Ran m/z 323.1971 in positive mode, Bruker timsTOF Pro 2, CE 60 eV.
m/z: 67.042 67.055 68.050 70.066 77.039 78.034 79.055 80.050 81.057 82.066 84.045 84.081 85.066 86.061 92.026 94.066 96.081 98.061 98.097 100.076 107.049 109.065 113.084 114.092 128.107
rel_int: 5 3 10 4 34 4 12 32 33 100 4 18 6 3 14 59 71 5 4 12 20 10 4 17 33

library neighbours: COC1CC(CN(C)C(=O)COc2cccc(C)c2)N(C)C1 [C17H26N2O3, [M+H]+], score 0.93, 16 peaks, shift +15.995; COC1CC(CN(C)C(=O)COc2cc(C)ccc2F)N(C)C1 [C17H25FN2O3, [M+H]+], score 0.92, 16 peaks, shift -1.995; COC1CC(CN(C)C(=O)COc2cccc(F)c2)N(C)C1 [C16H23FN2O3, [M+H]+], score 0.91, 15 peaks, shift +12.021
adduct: [M+H]+
candidate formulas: C17H26N2O4 (+1.8 ppm), C10H23F5N6 (-1.9 ppm), C20H25F3 (-3.1 ppm), C15H31O5P (-3.4 ppm), C15H23FN6O (-5.9 ppm); 23 CHNOPSFCl formulas within 10 ppm
formula: C17H26N2O4
smiles: COc1cccc(OCC(=O)N(C)CC2CC(OC)CN2C)c1
